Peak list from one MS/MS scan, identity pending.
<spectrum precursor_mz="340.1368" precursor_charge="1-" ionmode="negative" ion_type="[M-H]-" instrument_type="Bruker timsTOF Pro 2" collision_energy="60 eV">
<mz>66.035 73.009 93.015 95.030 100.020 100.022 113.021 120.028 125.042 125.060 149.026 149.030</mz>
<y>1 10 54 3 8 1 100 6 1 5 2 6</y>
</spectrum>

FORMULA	C17H21F2NO4
RDBE	7
SMILES	O=C(O)CCN(Cc1cccc(F)c1F)C(=O)CC1CCOCC1
